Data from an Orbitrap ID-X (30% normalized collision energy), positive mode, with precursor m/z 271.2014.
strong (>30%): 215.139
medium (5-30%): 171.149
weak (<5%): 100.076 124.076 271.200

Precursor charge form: [M+H]+. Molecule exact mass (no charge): 270.1943. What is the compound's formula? C14H26N2O3. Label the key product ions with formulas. 215.139 C10H19N2O3+; 171.149 C9H19N2O+; 124.076 C7H10NO+. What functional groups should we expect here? tertiary amine; carbamate; morpholine. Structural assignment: CC(C)(C)OC(=O)N1CC(CCN2CCOCC2)C1.
